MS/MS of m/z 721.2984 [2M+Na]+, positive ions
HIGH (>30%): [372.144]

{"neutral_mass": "349.1539", "formula": "C19H19N5O2", "instrument": "Bruker timsTOF Pro 2", "collision_energy": "60 eV", "ccs": "262.1"}
